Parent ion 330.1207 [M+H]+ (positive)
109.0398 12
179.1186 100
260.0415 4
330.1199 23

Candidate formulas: C12H16FN5O5 (-0.4 ppm), C16H11N9 (-1.0 ppm), C13H17F2N5OS (+3.8 ppm), C12H17ClFN7O (-10.0 ppm); 54 CHNOPSFCl formulas within 10 ppm. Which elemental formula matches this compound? C13H17F2N5OS. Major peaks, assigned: 260.0415 C8H8F2N5OS+, 179.1186 C10H15N2O+, 109.0398 C5H5N2O+. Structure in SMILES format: CCC(CC)n1nc(C(=O)Nc2nnc(C(F)F)s2)cc1C. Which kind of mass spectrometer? Bruker timsTOF Pro 2. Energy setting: 20 eV. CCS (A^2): 176.8.
